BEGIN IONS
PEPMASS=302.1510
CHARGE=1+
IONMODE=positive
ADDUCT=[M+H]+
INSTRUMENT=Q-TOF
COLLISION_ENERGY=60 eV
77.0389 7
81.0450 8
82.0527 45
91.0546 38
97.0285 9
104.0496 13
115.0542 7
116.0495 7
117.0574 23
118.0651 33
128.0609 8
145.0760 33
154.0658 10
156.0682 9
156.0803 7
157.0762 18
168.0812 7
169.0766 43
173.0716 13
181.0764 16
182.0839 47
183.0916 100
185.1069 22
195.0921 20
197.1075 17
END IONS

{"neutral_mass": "301.1426", "precursor_ion": "C16H20N3O3+", "fragments": "183.0916 C12H11N2+; 182.0839 C12H10N2+; 169.0766 C11H9N2+; 145.0760 C9H9N2+; 82.0527 C4H6N2+", "formula": "C16H19N3O3", "rdbe": "9", "groups": "amide; alcohol; benzene ring; imidazole", "smiles": "O=C(NCCO)C1CCOC1c1nccn1-c1ccccc1", "name": "(2R,3R)-N-(2-hydroxyethyl)-2-(1-phenyl-1H-imidazol-2-yl)oxolane-3-carboxamide"}
